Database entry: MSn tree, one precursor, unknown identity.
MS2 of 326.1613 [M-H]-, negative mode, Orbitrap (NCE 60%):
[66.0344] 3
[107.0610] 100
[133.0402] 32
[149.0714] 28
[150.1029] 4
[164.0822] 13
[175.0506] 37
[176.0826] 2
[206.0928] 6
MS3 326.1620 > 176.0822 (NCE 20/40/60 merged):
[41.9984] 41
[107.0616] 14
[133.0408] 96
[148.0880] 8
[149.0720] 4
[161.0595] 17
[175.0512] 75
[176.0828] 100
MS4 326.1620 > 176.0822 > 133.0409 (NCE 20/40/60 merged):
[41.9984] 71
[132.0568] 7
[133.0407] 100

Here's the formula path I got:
C17H20N5O2- -(C8H10N2O)-> C9H10N3O- -(C2H5N)-> C7H5N2O-
Question: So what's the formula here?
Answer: C17H21N5O2
Question: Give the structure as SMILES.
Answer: CC(=O)Nc1cccc(NC(=O)CN2Cc3cn[nH]c3C(C)C2)c1
